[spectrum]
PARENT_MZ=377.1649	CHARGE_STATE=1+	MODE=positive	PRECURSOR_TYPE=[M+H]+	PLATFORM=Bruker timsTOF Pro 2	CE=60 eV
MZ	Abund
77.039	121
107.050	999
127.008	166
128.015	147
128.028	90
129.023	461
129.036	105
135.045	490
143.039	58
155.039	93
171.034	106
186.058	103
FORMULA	C18H24N4O3S
SMILES	CC(C)Cn1c(SCc2ccc(C(=O)O)cc2)nnc1N1CCOCC1
NAME	4-({[4-(2-methylpropyl)-5-(morpholin-4-yl)-4H-1,2,4-triazol-3-yl]sulfanyl}methyl)benzoic acid
